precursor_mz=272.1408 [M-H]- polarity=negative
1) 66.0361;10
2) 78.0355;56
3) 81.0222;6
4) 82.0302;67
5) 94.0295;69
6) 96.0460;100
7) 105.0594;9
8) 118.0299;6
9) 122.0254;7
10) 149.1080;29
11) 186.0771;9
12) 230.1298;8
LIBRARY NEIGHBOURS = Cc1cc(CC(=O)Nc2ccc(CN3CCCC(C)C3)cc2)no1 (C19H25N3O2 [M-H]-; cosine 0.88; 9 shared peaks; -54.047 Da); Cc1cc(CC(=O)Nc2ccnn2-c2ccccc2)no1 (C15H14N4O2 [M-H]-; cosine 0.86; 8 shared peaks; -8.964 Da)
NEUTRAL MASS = 273.1477
FORMULA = C15H19N3O2
RDBE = 8
SMILES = N(CC)Cc1cccc(NC(=O)Cc2cc(C)on2)c1
INSTRUMENT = Bruker timsTOF Pro 2
COLLISION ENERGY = 40 eV
CCS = 173.7
